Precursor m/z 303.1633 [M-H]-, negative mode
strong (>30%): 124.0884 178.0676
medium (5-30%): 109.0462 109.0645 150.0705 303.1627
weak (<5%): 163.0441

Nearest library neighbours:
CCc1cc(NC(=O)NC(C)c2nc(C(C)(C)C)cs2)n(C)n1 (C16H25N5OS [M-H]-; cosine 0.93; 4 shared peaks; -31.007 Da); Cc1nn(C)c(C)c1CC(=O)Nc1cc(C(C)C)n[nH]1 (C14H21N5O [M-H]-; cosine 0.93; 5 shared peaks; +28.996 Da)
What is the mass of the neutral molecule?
304.1699
Formula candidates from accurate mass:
C16H21FN4O (+2.1 ppm), C10H23F3N4O3 (-5.4 ppm), C17H30Cl2 (-6.2 ppm), C9H18F2N10 (+7.2 ppm); 17 CHNOPSFCl formulas within 10 ppm
Identify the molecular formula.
C16H21FN4O
For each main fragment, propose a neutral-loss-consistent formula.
178.0676 C10H9FNO-; 124.0884 C6H10N3-; 109.0462 C7H6F-
Structural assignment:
CCc1nn(C)cc1NC(=O)NC(C)c1ccc(C)c(F)c1
Which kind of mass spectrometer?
Bruker timsTOF Pro 2
Collision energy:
20 eV
CCS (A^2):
181.5
